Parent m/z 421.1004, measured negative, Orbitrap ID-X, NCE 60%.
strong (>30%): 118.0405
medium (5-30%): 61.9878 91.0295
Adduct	[M+Cl]-
Candidate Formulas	C20H20ClFN4O (+0.1 ppm), C11H23ClN6O7 (-1.8 ppm), C16H21F2N4O3P (-2.4 ppm), C8H23ClF3N8O2P (-3.2 ppm); 71 CHNOPSFCl formulas within 5 ppm
Formula	C20H20ClFN4O
Rdbe	12
Smiles	CC(NC(=O)C1CCN(c2ccc(C#N)cn2)CC1)c1ccc(Cl)c(F)c1
